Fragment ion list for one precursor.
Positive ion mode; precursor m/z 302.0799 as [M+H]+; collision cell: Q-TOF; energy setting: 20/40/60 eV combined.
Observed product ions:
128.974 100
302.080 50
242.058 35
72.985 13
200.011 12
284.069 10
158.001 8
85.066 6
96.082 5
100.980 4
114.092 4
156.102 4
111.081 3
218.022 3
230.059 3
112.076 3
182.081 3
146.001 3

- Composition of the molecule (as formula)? C13H16ClNO5
- SMILES: O=C(O)CCN(CC1CCCO1)C(=O)c1ccc(Cl)o1
